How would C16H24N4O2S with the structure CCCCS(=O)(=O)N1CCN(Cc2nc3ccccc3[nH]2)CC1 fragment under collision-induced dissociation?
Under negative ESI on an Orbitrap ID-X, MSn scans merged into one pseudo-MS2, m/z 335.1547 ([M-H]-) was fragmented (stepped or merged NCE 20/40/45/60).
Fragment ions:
61.9706  5 = NOS-,
63.9624  11 = O2S-,
78.9733  15 = HNO2S-,
79.9811  16 = H2NO2S-,
130.0537  84 = C8H6N2-,
131.0615  11 = C8H7N2-,
136.0437  8 = C4H10NO2S-,
149.0389  6 = C4H9N2O2S-,
172.0880  18 = C10H10N3-,
205.1015  15 = C8H17N2O2S-,
215.1301  100 = C12H15N4-,
335.1543  16 = C16H23N4O2S-
